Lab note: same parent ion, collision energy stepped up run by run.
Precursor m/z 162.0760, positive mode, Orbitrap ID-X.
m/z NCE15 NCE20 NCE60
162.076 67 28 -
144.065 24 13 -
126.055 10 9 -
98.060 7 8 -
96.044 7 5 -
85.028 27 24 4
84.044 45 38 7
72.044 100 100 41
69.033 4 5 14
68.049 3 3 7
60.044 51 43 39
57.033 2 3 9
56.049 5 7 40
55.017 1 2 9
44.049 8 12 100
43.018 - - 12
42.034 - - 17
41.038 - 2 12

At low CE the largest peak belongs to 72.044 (C3H6NO+); by high CE, 44.049 (C2H6N+) is largest.
adduct: [M+H-H2O]+
fragments: 144.065 C6H10NO3+, 126.055 C6H8NO2+, 85.028 C4H5O2+, 84.044 C4H6NO+, 72.044 C3H6NO+, 69.033 C4H5O+, 60.044 C2H6NO+, 56.049 C3H6N+
formula: C6H13NO5
class: Organooxygen compounds
name: Kanosamine
smiles: NC(C(O)C=O)C(O)C(O)CO
